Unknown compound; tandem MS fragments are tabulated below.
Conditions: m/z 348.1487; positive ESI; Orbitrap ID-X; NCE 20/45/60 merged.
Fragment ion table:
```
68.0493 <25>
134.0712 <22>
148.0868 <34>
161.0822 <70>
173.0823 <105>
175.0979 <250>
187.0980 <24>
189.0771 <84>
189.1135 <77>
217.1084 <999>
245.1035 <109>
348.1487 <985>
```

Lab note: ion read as [M+H]+, so M = 348.1487 - 1.0073 = 347.1414 Da.
Neutral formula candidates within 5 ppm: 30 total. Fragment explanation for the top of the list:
C16H21N5O2S -0.5 ppm, 100%
C8H23ClFN9OS -1.3 ppm, 86%
C11H22ClN9S +2.0 ppm, 93%
C11H16F3N9O -4.5 ppm, 94%
C16H21N5O2S accounts for m/z 245.1035 as C12H13N4O2+, something the runner-up C11H16F3N9O cannot do.
On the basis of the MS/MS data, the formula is C16H21N5O2S (-0.5 ppm; 9 rings and double bonds).
Peak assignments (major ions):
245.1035 C12H13N4O2+, loss of C4H9NS
217.1084 C11H13N4O+, loss of C5H9NOS
189.1135 C10H13N4+, loss of C6H9NO2S
189.0771 C9H9N4O+, loss of C7H13NOS
175.0979 C9H11N4+, loss of C7H11NO2S
173.0823 C9H9N4+, loss of C7H13NO2S
161.0822 C8H9N4+, loss of C8H13NO2S
Here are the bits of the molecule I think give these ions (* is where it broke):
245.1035 *C(=O)C1CN(c2nccn3nc(C)cc23)CCO1
217.1084 *C1CN(c2nccn3nc(C)cc23)CCO1
189.1135 *CCN(C*)c1nccn2nc(C)cc12
189.0771 *OCCN(*)c1nccn2nc(C)cc12
Solution: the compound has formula C16H21N5O2S and SMILES Cc1cc2c(N3CCOC(C(=O)N4CCSCC4)C3)nccn2n1.
